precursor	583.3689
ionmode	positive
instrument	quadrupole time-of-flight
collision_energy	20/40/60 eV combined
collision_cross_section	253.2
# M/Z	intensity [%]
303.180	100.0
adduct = [2M+Na]+
formula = C14H24N4O2
rdbe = 5
